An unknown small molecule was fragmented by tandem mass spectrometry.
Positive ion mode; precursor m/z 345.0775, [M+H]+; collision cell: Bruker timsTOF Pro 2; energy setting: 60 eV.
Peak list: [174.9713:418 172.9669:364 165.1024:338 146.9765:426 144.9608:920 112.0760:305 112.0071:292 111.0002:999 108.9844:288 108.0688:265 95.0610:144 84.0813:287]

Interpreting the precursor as [M+H]+ gives M = 345.0775 - 1.0073, i.e. 344.0702 Da.
Exam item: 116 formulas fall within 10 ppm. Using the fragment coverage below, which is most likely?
C9H15F2N4O6P +1.4 ppm, 100%
C12H17N4O4PS -1.7 ppm, 92%
C15H18Cl2N2O3 +2.3 ppm, 100%
C14H18ClN2O4P +2.8 ppm, 100%
Fragment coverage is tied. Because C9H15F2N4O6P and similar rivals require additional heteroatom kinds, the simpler C15H18Cl2N2O3 is chosen (+2.3 ppm; RDBE 7).
Here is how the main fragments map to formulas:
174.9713 C7H5Cl2O+, loss of C8H14N2O2
165.1024 C9H13N2O+, loss of C6H6Cl2O2
146.9765 C6H5Cl2+, loss of C9H14N2O3
144.9608 C6H3Cl2+, loss of C9H16N2O3
111.0002 C6H4Cl+, loss of C9H15ClN2O3
Our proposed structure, O=C(CCOc1cc(Cl)ccc1Cl)NCC1CCCC(=O)N1, matches the formula C15H18Cl2N2O3.
